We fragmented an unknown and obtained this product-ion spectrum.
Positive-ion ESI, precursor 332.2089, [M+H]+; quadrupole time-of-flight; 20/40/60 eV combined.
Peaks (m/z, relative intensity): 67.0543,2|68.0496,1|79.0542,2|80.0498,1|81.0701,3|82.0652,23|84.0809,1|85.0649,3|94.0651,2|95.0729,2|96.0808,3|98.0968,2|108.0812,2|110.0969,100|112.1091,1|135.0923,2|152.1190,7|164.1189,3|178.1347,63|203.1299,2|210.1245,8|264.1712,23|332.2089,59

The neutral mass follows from [M+H]+ as 332.2089 - 1.0073 = 331.2016 Da.
17 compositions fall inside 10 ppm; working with C17H25N5O2 (+2.4 ppm; RDBE 8).
Fragments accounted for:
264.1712 C14H22N3O2+, loss of C3H4N2
210.1245 C10H16N3O2+, loss of C7H10N2
178.1347 C10H16N3+, loss of C7H10N2O2
152.1190 C8H14N3+, loss of C9H12N2O2
110.0969 C7H12N+, loss of C10H14N4O2
96.0808 C6H10N+, loss of C11H16N4O2
85.0649 C5H9O+, loss of C12H17N5O
82.0652 C5H8N+, loss of C12H18N4O2
81.0701 C6H9+, loss of C11H17N5O2
Possible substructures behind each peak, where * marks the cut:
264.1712 *CC1CCCCN1Cc1noc(C2CCOCC2)n1
210.1245 *CCN(*)Cc1noc(C2CCOCC2)n1
178.1347 *CN1CCCCC1Cn1cccn1
110.0969 *CC1CCCCN1C*
Hence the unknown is c1cnn(CC2CCCCN2Cc2noc(C3CCOCC3)n2)c1, corresponding to C17H25N5O2.
